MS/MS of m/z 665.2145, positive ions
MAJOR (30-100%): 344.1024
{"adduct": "[2M+Na]+", "neutral_mass": "321.1125", "formula": "C15H16FN3O4", "instrument": "Bruker timsTOF Pro 2", "collision_energy": "20 eV", "ccs": "253.1"}
